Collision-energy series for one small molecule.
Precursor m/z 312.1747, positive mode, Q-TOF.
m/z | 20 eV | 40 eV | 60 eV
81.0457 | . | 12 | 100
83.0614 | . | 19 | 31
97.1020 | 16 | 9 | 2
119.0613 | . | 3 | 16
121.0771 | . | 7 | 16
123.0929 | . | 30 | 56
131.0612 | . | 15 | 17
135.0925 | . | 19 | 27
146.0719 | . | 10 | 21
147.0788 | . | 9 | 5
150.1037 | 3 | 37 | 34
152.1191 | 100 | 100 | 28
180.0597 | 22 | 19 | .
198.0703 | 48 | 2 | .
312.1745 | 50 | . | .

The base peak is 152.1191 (C8H14N3+) when the collision energy is low and 81.0457 (C4H5N2+) when it is high.
What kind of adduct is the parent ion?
[M+H]+
Fragment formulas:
198.0703 C8H12N3OS+; 180.0597 C8H10N3S+; 152.1191 C8H14N3+; 150.1037 C8H12N3+; 135.0925 C8H11N2+; 131.0612 C8H7N2+; 123.0929 C7H11N2+; 121.0771 C7H9N2+
Neutral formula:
C15H25N3O2S
Compound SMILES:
CC1CC(C)(CS(=O)(=O)N2CCCC(c3ccn[nH]3)C2)C1
